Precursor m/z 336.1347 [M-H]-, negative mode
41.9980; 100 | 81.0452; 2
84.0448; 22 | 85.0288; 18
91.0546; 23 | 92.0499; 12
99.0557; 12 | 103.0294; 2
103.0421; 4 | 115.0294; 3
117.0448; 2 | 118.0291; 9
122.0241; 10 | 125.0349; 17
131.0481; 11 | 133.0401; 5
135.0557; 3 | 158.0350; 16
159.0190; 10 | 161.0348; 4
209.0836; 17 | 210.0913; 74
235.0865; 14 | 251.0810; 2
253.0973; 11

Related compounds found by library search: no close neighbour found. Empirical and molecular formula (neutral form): C19H19N3O3. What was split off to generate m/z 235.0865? C4H7NO2. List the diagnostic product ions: 41.9980 = cyanate. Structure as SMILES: Cc1ccccc1C(=O)Nc1ccc(C(=O)NNC(=O)C2CC2)cc1. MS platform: Orbitrap ID-X. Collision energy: 60% (normalized).
